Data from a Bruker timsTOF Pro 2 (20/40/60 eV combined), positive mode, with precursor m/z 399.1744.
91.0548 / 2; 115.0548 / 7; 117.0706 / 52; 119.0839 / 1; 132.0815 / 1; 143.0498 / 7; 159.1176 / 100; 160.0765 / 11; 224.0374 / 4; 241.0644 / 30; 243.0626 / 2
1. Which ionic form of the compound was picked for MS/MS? [M+H]+
2. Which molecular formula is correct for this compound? C22H26N2O3S
3. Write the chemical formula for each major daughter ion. 241.0644 C10H13N2O3S+, 159.1176 C12H15+, 117.0706 C9H9+
4. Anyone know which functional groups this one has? amide; sulfonamide; benzene ring
5. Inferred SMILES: CC(C)c1ccc2c(c1)C(NC(=O)c1cc3c(c(S(N)(=O)=O)c1)CCC3)CC2
6. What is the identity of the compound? N-[6-(propan-2-yl)-2,3-dihydro-1H-inden-1-yl]-7-sulfamoyl-2,3-dihydro-1H-indene-5-carboxamide
